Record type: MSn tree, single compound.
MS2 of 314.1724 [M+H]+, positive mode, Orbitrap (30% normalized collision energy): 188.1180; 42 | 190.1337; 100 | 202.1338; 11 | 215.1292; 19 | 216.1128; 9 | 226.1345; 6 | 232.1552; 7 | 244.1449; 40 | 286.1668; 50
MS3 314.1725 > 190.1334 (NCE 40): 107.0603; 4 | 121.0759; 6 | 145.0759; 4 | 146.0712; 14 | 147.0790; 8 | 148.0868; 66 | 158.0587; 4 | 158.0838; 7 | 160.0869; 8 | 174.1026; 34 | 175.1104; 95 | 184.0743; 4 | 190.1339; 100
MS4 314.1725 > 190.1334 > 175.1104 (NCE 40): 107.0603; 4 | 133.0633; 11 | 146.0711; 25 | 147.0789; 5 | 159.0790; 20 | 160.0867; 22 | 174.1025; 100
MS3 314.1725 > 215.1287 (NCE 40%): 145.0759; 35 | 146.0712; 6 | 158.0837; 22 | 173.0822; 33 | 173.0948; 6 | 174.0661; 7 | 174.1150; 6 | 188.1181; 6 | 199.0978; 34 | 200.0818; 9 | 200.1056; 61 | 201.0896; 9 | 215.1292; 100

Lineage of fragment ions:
C15H20N7O+ -(C4H4N4O)-> C11H16N3+ -(CH3)-> C10H13N3+
Candidate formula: C15H19N7O. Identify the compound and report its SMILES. CC(C)c1nc2cc(NC(=O)CCn3cnnn3)ccc2n1C.
